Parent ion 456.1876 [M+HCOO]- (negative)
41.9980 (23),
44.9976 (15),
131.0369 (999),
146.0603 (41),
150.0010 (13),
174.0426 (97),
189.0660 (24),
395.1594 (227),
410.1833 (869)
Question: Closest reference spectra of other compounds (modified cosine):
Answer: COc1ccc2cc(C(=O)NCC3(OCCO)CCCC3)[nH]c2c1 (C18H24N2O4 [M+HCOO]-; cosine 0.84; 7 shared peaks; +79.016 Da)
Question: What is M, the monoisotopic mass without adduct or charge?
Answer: 411.1907
Question: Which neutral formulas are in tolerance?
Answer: C21H25N5O4 (-3.1 ppm), C13H27ClFN9O3 (-3.8 ppm), C17H29N7OS2 (+4.6 ppm); 48 CHNOPSFCl formulas within 5 ppm
Question: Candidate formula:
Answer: C21H25N5O4
Question: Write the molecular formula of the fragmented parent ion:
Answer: C22H26N5O6-
Question: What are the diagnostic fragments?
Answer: 41.9980 = cyanate
Question: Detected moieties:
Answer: amide, methoxy, benzene ring, indole, piperidine, pyrimidine
Question: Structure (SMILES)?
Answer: COc1ccc2cc(C(=O)NC3CCN(c4cn(C)c(=O)n(C)c4=O)CC3)[nH]c2c1
Question: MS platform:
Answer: Orbitrap ID-X
Question: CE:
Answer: merged NCE 15/20/60
